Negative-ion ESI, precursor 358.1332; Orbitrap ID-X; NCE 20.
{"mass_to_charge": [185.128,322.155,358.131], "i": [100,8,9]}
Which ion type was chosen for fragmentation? [M+Cl]-. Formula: C16H22FN3O3. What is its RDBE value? 7. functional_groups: urea, carbamate, benzene ring, aryl fluoride. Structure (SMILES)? CCNC(=O)NC1CCCC(OC(=O)Nc2ccc(F)cc2)C1.
